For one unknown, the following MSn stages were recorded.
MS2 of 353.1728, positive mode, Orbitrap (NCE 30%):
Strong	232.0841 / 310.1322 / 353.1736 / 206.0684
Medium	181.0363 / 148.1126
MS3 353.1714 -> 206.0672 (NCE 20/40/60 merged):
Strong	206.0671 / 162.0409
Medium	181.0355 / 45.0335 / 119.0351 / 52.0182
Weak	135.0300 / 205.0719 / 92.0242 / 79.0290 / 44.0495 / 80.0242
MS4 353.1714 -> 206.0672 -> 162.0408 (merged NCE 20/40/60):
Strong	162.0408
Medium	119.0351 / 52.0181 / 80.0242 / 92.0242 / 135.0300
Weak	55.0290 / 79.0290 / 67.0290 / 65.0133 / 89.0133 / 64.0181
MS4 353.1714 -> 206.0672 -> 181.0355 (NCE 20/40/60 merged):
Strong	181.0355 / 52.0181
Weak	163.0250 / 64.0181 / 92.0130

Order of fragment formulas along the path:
C18H21N6O2+ -(C10H13N)-> C8H8N5O2+ -(C2H4O)-> C6H4N5O+
How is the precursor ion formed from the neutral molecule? [M+H]+
Best-fit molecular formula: C18H20N6O2
Structure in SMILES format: Cc1cccc(N2CCN(C(=O)c3[nH]nc4c(=O)[nH]cnc34)CC2)c1C
